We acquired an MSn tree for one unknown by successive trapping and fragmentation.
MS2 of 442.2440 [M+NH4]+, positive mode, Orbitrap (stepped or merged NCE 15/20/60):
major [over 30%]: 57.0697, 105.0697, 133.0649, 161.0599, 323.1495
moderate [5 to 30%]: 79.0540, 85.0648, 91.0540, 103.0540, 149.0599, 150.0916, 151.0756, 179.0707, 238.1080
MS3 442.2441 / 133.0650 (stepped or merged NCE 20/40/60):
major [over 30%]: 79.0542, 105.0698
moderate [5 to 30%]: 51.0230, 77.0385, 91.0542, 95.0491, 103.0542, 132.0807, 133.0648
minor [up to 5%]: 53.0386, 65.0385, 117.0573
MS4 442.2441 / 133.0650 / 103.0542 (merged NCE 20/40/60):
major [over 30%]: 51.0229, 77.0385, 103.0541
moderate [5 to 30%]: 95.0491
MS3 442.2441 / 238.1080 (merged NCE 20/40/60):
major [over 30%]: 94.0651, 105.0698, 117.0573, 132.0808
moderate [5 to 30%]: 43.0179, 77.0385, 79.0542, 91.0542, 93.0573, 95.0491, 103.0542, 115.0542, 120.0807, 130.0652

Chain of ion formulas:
C22H36NO8+, minus C13H27NO7 gives C9H9O+, minus CH2O gives C8H7+
{"formula": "C22H32O8", "class": "Monoterpenoids", "np_class": "Terpenoids; Monoterpenoids; Iridoids monoterpenoids", "name": "Didrovaltrate", "smiles": "CC(=O)OC1CC2C(COC(=O)CC(C)C)=COC(OC(=O)CC(C)C)C2C12CO2", "main_family": "Caprifoliaceae"}
